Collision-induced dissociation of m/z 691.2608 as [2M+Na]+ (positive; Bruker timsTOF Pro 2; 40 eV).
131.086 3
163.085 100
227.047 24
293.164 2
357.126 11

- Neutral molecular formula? C17H22N2O3S
- Major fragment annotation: 163.085 C7H12N2NaO+
- Which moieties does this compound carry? sulfone, benzene ring
- Structure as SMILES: CCCCc1nc(CS(=O)(=O)C2CCCc3ccccc32)no1
- What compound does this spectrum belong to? 5-butyl-3-[(1,2,3,4-tetrahydronaphthalene-1-sulfonyl)methyl]-1,2,4-oxadiazole
